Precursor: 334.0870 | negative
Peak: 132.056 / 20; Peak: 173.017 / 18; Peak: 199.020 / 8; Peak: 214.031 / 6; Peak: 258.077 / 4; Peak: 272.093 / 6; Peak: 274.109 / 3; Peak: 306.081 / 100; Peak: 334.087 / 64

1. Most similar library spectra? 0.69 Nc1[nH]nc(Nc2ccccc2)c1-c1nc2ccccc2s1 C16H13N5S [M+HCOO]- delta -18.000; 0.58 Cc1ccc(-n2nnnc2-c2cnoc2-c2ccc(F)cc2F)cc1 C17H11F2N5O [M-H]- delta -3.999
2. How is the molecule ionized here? [M-H]-
3. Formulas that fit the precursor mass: C10H20F3N3O2S2 (-1.9 ppm), C12H18FN3O5S (-2.5 ppm), C16H13N7S (-3.1 ppm); 43 CHNOPSFCl formulas within 5 ppm
4. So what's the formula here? C16H13N7S
5. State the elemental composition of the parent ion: C16H12N7S-
6. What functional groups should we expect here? benzene ring; pyridine; thiazole
7. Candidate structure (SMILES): Cc1cccnc1Nc1nc(-c2cccc(-n3cnnn3)c2)cs1
8. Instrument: Orbitrap ID-X
9. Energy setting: 20% (normalized)
